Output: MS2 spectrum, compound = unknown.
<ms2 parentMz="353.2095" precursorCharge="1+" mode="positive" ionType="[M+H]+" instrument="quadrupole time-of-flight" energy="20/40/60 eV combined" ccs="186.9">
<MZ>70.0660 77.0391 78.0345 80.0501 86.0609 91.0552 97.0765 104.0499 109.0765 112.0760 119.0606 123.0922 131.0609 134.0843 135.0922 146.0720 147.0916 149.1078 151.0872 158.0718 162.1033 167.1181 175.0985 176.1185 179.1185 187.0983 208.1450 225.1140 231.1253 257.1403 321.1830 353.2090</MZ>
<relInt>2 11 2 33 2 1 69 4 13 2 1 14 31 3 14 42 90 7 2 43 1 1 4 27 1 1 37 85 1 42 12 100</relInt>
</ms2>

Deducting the [M+H]+ adduct from the precursor gives 353.2095 - 1.0073 = 352.2022 Da.
For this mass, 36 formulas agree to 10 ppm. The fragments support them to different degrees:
C16H25FN6O2 -0.2 ppm, 76%
C17H29N4O2P -1.7 ppm, 61%
C19H24N6O +3.0 ppm, 84%
C16H28N6OS -6.6 ppm, 61%
Assigned: C19H24N6O; ppm error +3.0; rings + double bonds 11.
Breaking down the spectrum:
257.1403 C14H17N4O+, loss of C5H8N2
225.1140 C13H13N4+, loss of C6H12N2O
208.1450 C11H18N3O+, loss of C8H7N3
158.0718 C9H8N3+, loss of C10H17N3O
147.0916 C9H11N2+, loss of C10H14N4O
146.0720 C8H8N3+, loss of C11H17N3O
131.0609 C8H7N2+, loss of C11H18N4O
97.0765 C5H9N2+, loss of C14H16N4O
80.0501 C5H6N+, loss of C14H19N5O
Each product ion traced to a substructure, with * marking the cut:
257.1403 *C1CC(OC)CN1Cc1nncn1-c1ccccc1
225.1140 *C1CC(*)N(Cc2nncn2-c2ccccc2)C1
208.1450 *CN1CC(OC)CC1c1nc(C)c(C)[nH]1
158.0718 *Cc1nncn1-c1ccccc1
Hence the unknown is COC1CC(c2nc(C)c(C)[nH]2)N(Cc2nncn2-c2ccccc2)C1, corresponding to C19H24N6O.
